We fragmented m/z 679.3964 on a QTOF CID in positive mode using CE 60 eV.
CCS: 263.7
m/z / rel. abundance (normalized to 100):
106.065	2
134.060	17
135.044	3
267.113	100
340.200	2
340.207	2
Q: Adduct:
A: [2M+H]+
Q: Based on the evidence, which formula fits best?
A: C20H25N3O2
Q: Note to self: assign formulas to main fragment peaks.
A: 267.113 C16H15N2O2+; 134.060 C8H8NO+
Q: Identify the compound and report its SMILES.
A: CCC(C)NC(=O)c1ccc(NC(=O)CCc2ccncc2)c(C)c1
